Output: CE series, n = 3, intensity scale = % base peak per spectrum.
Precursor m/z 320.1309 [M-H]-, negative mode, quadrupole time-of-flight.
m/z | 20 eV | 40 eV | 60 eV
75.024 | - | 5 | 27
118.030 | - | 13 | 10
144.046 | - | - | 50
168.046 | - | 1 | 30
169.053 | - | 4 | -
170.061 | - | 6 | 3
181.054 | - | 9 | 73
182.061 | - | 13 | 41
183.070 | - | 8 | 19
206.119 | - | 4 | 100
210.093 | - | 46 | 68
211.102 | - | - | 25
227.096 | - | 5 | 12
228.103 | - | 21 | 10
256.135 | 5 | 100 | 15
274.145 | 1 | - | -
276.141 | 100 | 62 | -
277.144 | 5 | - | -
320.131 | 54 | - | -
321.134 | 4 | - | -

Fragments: 276.141 C16H19FNO2-, 256.135 C16H18NO2-, 228.103 C14H14NO2-, 211.102 C11H14FNO2-, 183.070 C9H10FNO2-, 182.061 C12H8NO-, 181.054 C12H7NO-, 168.046 C11H6NO-
Formula: C17H20FNO4
Smiles: CCOC1CC2CCC(C1)N2C(=O)c1ccc(C(=O)O)cc1F
